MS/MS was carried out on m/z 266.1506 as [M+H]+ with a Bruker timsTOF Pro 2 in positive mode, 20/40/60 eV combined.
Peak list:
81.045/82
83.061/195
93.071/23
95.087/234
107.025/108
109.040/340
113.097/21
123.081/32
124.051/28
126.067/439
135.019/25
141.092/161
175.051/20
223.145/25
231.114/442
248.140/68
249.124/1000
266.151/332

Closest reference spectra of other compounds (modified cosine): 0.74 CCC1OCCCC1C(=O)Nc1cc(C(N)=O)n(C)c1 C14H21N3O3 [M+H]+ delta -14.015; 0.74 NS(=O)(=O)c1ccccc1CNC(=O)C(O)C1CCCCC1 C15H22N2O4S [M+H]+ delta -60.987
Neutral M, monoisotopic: 265.1426
Which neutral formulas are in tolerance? C13H19N3O3 (+2.6 ppm), C11H21F2N3S (+3.4 ppm), C8H20ClN7O (+5.8 ppm), C11H16FN7 (-6.8 ppm), C13H22ClF2N (+9.2 ppm); 10 CHNOPSFCl formulas within 10 ppm
So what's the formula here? C13H19N3O3
Substructures: amide
In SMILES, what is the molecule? CCC1CC(C(=O)Nc2c[nH]c(C(N)=O)c2)CCO1
